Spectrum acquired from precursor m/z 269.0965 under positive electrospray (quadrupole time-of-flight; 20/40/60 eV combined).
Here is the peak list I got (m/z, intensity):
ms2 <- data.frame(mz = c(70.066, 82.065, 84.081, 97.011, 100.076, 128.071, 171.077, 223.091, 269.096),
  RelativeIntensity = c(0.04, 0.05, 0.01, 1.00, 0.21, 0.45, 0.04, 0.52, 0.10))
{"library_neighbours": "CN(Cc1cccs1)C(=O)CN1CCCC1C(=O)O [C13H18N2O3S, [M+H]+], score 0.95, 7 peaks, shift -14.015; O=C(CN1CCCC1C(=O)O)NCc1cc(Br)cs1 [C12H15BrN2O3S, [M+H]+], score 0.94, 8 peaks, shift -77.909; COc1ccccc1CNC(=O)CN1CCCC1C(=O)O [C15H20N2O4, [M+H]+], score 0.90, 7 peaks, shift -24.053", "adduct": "[M+H]+", "formula": "C12H16N2O3S", "neutral_losses": "CH2O2 (formic acid (or H2O + CO)) to 223.091", "smiles": "O=C(CN1CCCC1C(=O)O)NCc1cccs1"}
